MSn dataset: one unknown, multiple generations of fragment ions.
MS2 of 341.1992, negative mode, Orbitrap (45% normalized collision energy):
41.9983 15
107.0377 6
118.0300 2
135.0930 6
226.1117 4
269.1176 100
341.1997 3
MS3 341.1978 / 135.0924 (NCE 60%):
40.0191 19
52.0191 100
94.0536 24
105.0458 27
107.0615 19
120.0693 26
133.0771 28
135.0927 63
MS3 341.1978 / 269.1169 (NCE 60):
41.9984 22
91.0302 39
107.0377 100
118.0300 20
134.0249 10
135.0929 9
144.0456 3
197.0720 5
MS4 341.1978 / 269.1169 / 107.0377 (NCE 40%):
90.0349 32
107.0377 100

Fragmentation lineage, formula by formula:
C19H25N4O2-, minus C11H14N2O2 gives C8H11N2-
C19H25N4O2-, minus C4H10N gives C15H15N3O2-, minus C9H10N2O gives C6H5NO-
{"adduct": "[M-H]-", "formula": "C19H26N4O2", "smiles": "CN(C)CCOc1ccc(NC(=O)c2n[nH]c3c2CCCCC3)cc1"}
